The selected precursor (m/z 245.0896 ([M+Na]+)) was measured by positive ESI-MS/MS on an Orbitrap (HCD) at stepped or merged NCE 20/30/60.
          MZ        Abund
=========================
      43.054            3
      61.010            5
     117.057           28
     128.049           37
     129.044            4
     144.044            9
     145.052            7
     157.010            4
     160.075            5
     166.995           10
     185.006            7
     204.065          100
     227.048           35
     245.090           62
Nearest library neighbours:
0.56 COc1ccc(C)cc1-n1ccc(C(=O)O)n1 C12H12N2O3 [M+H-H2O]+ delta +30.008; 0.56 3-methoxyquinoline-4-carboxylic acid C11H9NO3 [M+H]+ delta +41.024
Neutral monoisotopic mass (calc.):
222.1004
Formula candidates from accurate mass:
C11H14N2O3 (-0.3 ppm), C9H16F2N2S (+0.7 ppm), C6H15ClN6O (+3.6 ppm)
Which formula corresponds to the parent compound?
C11H14N2O3
Annotated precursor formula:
C11H14N2NaO3+
Q: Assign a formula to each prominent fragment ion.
204.065 C11H10NO3+, 160.075 C10H10NO+, 145.052 C9H7NO+, 144.044 C9H6NO+, 129.044 C8H5N2+
Please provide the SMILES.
C(=O)(O)Cn1nc2c(cc1=O)CCCCC2
